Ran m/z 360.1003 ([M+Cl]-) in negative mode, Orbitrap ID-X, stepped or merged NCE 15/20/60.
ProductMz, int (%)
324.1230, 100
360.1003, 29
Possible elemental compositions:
C9H17F2N7O4 (-0.3 ppm), C19H19NO4 (-1.6 ppm), C14H28ClNOS2 (+2.5 ppm), C13H28NO2PS2 (+3.0 ppm); 23 CHNOPSFCl formulas within 5 ppm
Deduce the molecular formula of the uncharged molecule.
C19H19NO4
Propose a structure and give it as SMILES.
COc1ccc(CCNc2cc(=O)oc3ccccc23)cc1OC
State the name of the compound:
4-{[2-(3,4-dimethoxyphenyl)ethyl]amino}-2H-chromen-2-one
